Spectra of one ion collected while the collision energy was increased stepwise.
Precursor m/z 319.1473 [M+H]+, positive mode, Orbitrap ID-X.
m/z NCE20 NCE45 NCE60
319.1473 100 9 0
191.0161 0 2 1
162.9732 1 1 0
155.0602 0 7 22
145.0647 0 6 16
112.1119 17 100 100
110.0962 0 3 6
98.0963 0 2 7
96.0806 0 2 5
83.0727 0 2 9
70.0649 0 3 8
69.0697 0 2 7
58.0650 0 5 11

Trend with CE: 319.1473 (C17H23N2O2S+) dominant early, 112.1119 (C7H14N+) dominant late.
FRAGMENTS	112.1119 C7H14N+; 58.0650 C3H8N+
FORMULA	C17H22N2O2S
SMILES	CN1CCC(CNS(=O)(=O)c2cccc3ccccc23)CC1
